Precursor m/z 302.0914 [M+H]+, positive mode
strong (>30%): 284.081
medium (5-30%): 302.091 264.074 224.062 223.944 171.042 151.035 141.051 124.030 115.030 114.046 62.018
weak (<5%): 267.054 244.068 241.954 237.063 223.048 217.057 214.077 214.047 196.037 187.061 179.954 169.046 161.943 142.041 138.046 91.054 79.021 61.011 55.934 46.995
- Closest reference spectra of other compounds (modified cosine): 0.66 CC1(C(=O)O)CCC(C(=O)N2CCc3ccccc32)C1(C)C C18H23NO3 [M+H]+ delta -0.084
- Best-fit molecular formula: C13H11F4N3O
- What's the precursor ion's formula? C13H12F4N3O+
- Key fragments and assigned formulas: 284.081 C13H10F4N3+, 264.074 C13H9F3N3+, 151.035 C9H5F2+, 141.051 C8H7F2+, 114.046 C4H5FN3+
- MS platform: Orbitrap ID-X
- CE: merged NCE 15/20/60
